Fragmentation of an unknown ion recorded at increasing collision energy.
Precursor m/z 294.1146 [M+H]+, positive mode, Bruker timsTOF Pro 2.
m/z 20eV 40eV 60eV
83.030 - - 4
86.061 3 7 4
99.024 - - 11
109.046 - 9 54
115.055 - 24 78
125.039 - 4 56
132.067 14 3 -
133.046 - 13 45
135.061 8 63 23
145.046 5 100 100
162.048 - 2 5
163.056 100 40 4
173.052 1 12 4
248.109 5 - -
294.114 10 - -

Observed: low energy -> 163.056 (C10H8FO+) base peak; high energy -> 145.046 (C10H6F+) base peak.
Base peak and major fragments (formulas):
163.056 C10H8FO+, 145.046 C10H6F+, 135.061 C9H8F+, 133.046 C9H6F+, 132.067 C5H10NO3+, 109.046 C7H6F+
Which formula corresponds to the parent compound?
C15H16FNO4
Annotated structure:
O=C(O)C1CN(C(=O)C2CC2c2ccc(F)cc2)CCO1
